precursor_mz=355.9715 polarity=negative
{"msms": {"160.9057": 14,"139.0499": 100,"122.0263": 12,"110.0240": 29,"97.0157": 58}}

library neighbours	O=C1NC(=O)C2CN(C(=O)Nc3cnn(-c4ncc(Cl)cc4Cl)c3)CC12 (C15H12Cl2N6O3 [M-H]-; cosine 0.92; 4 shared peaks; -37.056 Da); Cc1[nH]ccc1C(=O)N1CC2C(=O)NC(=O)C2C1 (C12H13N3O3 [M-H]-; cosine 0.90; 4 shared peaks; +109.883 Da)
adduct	[M-H]-
neutral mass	356.9783
formula	C12H12BrN3O3S
rdbe	8
smiles	O=C1NC(=O)C2CN(C(=O)NCc3sccc3Br)CC12
instrument	Bruker timsTOF Pro 2
collision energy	40 eV
ccs	245.6
